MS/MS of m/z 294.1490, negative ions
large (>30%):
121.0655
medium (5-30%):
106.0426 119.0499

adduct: [M-H]-
formula: C19H21NO2
fragments: 121.0655 C8H9O-; 119.0499 C8H7O-; 106.0426 C7H6O-
smiles: CC(C(=O)NC1CCCc2ccccc21)c1cccc(O)c1
instrument: Bruker timsTOF Pro 2
collision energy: 40 eV
ccs: 176.1
